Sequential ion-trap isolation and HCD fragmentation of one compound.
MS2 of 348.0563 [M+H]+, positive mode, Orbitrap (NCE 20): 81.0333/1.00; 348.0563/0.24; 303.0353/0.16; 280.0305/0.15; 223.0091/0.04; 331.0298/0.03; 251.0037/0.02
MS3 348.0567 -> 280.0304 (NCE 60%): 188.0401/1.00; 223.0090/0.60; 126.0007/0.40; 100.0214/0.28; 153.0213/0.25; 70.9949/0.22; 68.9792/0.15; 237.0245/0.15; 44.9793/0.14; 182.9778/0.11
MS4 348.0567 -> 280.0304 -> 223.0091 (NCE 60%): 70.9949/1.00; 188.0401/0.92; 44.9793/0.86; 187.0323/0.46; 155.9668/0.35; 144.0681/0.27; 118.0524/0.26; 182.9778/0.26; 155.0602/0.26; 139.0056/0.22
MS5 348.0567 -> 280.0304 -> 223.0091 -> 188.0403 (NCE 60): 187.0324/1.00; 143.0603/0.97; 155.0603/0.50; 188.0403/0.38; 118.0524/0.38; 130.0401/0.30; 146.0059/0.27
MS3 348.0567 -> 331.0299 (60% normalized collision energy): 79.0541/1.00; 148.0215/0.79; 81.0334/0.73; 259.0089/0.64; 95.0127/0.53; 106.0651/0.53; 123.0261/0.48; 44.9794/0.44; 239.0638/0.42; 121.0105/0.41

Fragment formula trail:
C16H15ClN3O2S+ -(C4H4O)-> C12H11ClN3OS+ -(C2H3NO)-> C10H8ClN2S+ -(Cl)-> C10H8N2S+
C16H15ClN3O2S+ -(H3N)-> C16H12ClN2O2S+
formula	C16H14ClN3O2S
smiles	O=C(Cc1csc(Nc2cccc(Cl)c2)n1)NCc1ccco1
